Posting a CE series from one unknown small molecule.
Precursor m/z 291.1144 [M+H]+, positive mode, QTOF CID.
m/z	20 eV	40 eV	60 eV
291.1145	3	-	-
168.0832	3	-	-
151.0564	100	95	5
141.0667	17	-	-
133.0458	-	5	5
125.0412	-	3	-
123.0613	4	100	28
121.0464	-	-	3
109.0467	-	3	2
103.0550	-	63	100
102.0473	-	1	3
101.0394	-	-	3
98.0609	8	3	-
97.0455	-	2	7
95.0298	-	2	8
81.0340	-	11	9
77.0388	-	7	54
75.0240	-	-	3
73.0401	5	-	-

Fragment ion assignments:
151.0564 C9H8FO+, 123.0613 C8H8F+, 81.0340 C5H5O+, 77.0388 C6H5+
State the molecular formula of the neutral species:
C15H15FN2O3
Any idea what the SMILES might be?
O=C(NCc1ccoc1)NC1CCOc2ccc(F)cc21
Substance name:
1-(6-fluoro-3,4-dihydro-2H-1-benzopyran-4-yl)-3-[(furan-3-yl)methyl]urea
